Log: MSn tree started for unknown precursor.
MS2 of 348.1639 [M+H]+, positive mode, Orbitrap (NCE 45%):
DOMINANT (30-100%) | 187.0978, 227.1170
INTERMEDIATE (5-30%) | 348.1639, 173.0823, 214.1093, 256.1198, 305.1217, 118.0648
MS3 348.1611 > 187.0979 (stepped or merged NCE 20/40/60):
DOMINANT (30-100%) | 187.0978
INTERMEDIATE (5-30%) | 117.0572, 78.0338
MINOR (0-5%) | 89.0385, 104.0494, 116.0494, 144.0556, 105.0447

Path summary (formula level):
C17H20F2N5O+ -(C7H9F2NO)-> C10H11N4+
FORMULA	C17H19F2N5O
SMILES	C=CCC(F)(F)C(=O)N1CCN(c2cc(-c3cccnc3)[nH]n2)CC1
